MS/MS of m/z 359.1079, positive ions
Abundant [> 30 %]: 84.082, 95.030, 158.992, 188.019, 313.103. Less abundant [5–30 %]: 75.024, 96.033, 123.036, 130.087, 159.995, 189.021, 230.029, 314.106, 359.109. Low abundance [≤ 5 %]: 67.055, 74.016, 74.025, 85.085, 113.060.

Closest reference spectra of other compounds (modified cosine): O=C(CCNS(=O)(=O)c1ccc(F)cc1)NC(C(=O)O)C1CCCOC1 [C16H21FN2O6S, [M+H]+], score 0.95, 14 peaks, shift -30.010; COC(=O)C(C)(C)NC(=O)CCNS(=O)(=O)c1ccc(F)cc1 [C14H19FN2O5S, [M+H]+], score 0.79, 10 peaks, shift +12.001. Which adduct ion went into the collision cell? [M+H]+. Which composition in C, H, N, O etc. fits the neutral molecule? C15H19FN2O5S. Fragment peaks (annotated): 313.103 C14H18FN2O3S+; 188.019 C7H7FNO2S+; 158.992 C6H4FO2S+; 95.030 C6H4F+; 84.082 C5H10N+. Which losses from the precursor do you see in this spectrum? CH2O2 (formic acid (or H2O + CO)) to 313.103. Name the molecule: 3-cyclopropyl-2-[3-(4-fluorobenzenesulfonamido)propanamido]propanoic acid. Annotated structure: O=C(CCNS(=O)(=O)c1ccc(F)cc1)NC(CC1CC1)C(=O)O. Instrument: Bruker timsTOF Pro 2. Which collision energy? stepped 20/40/60 eV. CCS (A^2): 180.9.
